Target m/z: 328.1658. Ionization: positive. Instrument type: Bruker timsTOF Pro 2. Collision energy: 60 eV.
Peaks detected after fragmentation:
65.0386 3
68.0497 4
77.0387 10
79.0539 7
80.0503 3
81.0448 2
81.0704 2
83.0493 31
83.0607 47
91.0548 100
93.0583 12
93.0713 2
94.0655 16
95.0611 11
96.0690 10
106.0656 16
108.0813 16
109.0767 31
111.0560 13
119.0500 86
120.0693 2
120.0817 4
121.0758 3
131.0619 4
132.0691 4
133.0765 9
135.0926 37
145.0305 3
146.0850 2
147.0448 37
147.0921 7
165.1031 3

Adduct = [M+H]+
Neutral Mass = 327.1583
Precursor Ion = C18H22N3O3+
Fragments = 147.0448 C9H7O2+, 135.0926 C8H11N2+, 119.0500 C8H7O+, 91.0548 C7H7+, 83.0607 C4H7N2+
Diagnostic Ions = 91.0548 = benzyl/tropylium
Formula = C18H21N3O3
Rdbe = 10
Groups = amide; benzene ring; imidazole
Name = N-[2-(1-methyl-1H-imidazol-5-yl)oxan-4-yl]-1,3-dihydro-2-benzofuran-5-carboxamide
Smiles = Cn1cncc1C1CC(NC(=O)c2ccc3c(c2)COC3)CCO1
